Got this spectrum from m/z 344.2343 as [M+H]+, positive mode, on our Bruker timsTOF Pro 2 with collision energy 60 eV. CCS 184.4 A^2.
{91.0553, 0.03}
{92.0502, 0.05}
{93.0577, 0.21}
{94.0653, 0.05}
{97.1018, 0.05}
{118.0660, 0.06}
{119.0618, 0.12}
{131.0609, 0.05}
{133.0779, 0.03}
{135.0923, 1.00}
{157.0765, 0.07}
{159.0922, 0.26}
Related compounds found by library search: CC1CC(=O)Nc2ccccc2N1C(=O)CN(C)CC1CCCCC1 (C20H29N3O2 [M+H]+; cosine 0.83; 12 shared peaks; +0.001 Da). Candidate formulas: C17H30FN3O3 (-0.3 ppm), C20H29N3O2 (+3.0 ppm), C17H33N3O2S (-6.8 ppm); 19 CHNOPSFCl formulas within 10 ppm. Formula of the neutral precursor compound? C20H29N3O2. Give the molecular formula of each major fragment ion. 159.0922 C10H11N2+, 157.0765 C10H9N2+, 135.0923 C8H11N2+, 119.0618 C7H7N2+, 118.0660 C8H8N+, 97.1018 C7H13+, 94.0653 C6H8N+, 93.0577 C6H7N+. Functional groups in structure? amide; lactam; tertiary amine; benzene ring. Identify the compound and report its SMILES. CC1CCC(N(C)CC(=O)N2c3ccccc3NC(=O)CC2C)CC1.
